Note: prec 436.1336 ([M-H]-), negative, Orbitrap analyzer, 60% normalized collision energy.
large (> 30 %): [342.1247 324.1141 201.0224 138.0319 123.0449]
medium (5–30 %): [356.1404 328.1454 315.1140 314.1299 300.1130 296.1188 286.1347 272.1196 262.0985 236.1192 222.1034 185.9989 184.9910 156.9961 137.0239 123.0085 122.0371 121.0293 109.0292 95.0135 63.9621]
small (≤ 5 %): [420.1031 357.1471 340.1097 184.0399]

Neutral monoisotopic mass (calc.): 437.1409
State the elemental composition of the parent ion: C23H22N3O4S-
Assign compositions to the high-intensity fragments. 201.0224 C8H9O4S-; 123.0449 C7H7O2-; 122.0371 C7H6O2-
Fragment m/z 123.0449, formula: C7H7O2-
Which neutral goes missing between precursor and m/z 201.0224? C15H13N3
Formula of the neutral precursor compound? C23H23N3O4S
Equivalents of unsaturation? 14
Structure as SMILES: COc1ccc(S(=O)(=O)Nc2cc(-c3cn4ccc(C)cc4n3)ccc2C)cc1OC
Compound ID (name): 3,4-DIMETHOXY-N-(2-METHYL-5-{7-METHYLIMIDAZO[1,2-A]PYRIDIN-2-YL}PHENYL)BENZENE-1-SULFONAMIDE
